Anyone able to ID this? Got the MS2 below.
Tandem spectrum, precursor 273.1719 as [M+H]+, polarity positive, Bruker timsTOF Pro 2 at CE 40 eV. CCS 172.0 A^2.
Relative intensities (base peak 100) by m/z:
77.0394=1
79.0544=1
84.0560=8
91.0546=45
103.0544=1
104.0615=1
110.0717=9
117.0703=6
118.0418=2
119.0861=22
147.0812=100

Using [M+H]+, the arithmetic 273.1719 - 1.0073 gives 272.1646 Da for M.
Exam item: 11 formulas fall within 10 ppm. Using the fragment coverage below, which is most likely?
C12H21FN4O2 -0.8 ppm, 96%
C7H22ClFN8 +2.3 ppm, 62%
C15H20N4O +3.4 ppm, 100%
Best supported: C15H20N4O, mass error +3.4 ppm, RDBE 8.
Breaking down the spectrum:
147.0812 C10H11O+, loss of C5H10N4
119.0861 C9H11+, loss of C6H10N4O
117.0703 C9H9+, loss of C6H12N4O
110.0717 C5H8N3+, loss of C10H13NO
91.0546 C7H7+, loss of C8H14N4O; benzyl/tropylium
84.0560 C3H6N3+, loss of C12H15NO
For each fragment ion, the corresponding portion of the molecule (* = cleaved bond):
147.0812 *C(=O)c1ccc(CCC)cc1
119.0861 *c1ccc(CCC)cc1
117.0703 *c1ccc(CCC)cc1
110.0717 *C(C)c1nncn1C
We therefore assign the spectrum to CCCc1ccc(C(=O)NC(C)c2nncn2C)cc1, a compound of formula C15H20N4O.
